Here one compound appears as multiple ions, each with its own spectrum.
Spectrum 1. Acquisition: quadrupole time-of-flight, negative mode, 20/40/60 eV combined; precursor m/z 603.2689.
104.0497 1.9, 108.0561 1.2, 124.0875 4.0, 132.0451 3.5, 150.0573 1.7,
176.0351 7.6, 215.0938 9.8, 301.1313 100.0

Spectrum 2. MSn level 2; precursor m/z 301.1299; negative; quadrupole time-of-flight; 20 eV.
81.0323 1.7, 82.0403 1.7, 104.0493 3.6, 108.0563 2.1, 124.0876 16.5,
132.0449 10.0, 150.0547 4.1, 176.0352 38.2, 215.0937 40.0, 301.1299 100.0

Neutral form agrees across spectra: 302.1381 from 603.2689 as [2M-H]-; 302.1372 from 301.1299 as [M-H]-.
Formula: C15H18N4O3
Fragments: from the [M-H]- precursor, 215.0937 C11H11N4O-, 176.0352 C9H6NO3-, 150.0547 C8H8NO2-, 132.0449 C8H6NO-, 124.0876 C6H10N3-
Smiles: CC(C)n1cc(NC(=O)NCc2cccc(C(=O)O)c2)cn1
